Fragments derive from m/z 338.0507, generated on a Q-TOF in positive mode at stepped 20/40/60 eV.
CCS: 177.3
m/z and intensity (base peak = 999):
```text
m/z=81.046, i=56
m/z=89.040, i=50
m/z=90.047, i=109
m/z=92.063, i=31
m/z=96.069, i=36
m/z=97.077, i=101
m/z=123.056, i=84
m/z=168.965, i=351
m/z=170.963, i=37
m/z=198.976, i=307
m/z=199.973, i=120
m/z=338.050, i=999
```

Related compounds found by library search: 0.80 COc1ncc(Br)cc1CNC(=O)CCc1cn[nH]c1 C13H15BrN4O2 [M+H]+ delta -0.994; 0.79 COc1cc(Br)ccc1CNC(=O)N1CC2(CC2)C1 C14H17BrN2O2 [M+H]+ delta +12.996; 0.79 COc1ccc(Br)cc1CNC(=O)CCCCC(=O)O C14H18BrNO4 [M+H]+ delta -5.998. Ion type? [M+H]+. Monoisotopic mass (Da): 337.0426. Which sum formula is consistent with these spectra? C14H16BrN3O2. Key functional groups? amide, methoxy, benzene ring, pyrazole, aryl bromide. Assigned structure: COc1ccc(Br)cc1CNC(=O)c1cc(C)nn1C. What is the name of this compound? N-[(5-bromo-2-methoxyphenyl)methyl]-1,3-dimethyl-1H-pyrazole-5-carboxamide.
